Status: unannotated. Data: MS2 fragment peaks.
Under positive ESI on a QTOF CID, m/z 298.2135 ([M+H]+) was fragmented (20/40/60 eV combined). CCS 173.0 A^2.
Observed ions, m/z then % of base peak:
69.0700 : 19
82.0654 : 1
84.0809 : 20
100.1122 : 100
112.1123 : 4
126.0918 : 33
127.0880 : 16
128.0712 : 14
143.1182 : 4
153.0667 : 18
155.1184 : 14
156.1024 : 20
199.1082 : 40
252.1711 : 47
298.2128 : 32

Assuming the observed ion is [M+H]+, M is 298.2135 - 1.0073 = 297.2062 Da.
Against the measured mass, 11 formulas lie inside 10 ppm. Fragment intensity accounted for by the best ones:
C8H27N9OS +1.0 ppm, 78%
C15H27N3O3 +3.3 ppm, 95%
C9H28N7O2P +6.8 ppm, 67%
Looks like C15H27N3O3 is the answer: fragments fit, +3.3 ppm, RDBE 4.
Assign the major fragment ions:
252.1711 C13H22N3O2+, loss of ethanol (C2H6O)
199.1082 C9H15N2O3+, loss of C6H13N
156.1024 C8H14NO2+, loss of C7H14N2O
126.0918 C7H12NO+, loss of C8H16N2O2
100.1122 C6H14N+, loss of C9H14N2O3
Bond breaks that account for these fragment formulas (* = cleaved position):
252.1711 *C(=O)N1CCC(NC(=O)N(C)CC2CCC2)CC1
199.1082 *C(=O)NC1CCN(C(=O)OCC)CC1
156.1024 *C1CCN(C(=O)OCC)CC1
126.0918 *C(=O)N(C)CC1CCC1
These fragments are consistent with ethyl 4-{[(cyclobutylmethyl)(methyl)carbamoyl]amino}piperidine-1-carboxylate, C15H27N3O3 (CCOC(=O)N1CCC(NC(=O)N(C)CC2CCC2)CC1).
